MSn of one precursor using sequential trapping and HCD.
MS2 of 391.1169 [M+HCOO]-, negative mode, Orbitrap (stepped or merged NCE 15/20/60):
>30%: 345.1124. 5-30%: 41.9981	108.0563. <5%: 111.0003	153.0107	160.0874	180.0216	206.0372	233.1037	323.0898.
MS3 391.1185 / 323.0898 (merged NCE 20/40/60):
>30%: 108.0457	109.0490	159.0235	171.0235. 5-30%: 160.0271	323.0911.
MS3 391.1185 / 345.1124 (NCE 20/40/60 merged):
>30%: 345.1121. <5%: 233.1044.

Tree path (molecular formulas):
C18H20ClN4O4-, minus CH2O2 gives C17H18ClN4O2-
formula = C17H19ClN4O2
smiles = Cc1nccc(NC2COCCC2NC(=O)c2ccc(Cl)cc2)n1
name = 4-chloro-N-[(3S,4S)-3-[(2-methylpyrimidin-4-yl)amino]oxan-4-yl]benzamide
